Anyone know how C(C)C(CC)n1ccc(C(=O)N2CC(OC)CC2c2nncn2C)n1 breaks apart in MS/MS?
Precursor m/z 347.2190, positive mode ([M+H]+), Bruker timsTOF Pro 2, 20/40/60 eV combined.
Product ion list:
# S [>30%]
95.0248 [C4H3N2O+], 165.1031 [C9H13N2O+], 264.1711 [C14H22N3O2+], 347.2195 [C17H27N6O2+]
# M [5-30%]
248.1514
